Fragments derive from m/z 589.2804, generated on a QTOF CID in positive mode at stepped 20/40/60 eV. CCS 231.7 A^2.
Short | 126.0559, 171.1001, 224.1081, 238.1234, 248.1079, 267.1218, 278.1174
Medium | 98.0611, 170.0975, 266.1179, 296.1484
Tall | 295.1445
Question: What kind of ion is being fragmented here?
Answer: [2M+H]+
Question: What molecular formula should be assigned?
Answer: C18H18N2O2
Question: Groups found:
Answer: amide, lactam, benzene ring
Question: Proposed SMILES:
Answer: c1ccc(NC(=O)C2CCC(=O)NC2)c(-c2ccccc2)c1
